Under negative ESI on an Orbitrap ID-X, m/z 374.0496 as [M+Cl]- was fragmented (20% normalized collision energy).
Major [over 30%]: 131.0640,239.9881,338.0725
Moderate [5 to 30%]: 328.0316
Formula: C15H18ClN3O2S
Fragments: 338.0725 C15H17ClN3O2S-
Neutral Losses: ClH (hydrogen chloride) to 338.0725
Rdbe: 8
Smiles: N(C(=O)C1CC(=O)N(CC)C(=NCC)S1)c1ccc(Cl)cc1
